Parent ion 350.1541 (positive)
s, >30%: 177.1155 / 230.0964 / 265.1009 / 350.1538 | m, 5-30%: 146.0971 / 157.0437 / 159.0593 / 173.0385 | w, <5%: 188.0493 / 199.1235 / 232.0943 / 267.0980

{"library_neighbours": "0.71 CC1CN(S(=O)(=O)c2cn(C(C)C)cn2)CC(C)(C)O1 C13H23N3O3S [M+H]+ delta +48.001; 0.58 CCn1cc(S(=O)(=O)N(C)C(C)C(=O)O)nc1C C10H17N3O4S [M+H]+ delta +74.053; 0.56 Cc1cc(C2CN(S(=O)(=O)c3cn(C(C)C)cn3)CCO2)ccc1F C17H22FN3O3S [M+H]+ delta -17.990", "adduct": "[M+H]+", "candidate_formulas": "C17H23N3O3S (+2.3 ppm), C14H24F5NOS (-8.7 ppm), C13H27Cl2F2N3O (-8.9 ppm); 60 CHNOPSFCl formulas within 10 ppm", "formula": "C17H23N3O3S", "fragments": "177.1155 C11H15NO+, 157.0437 C6H9N2OS+, 146.0971 C10H12N+", "smiles": "CC1COC(c2ccccc2)CN1S(=O)(=O)c1cn(C(C)C)cn1", "instrument": "Bruker timsTOF Pro 2", "collision_energy": "20 eV", "ccs": "174.9"}
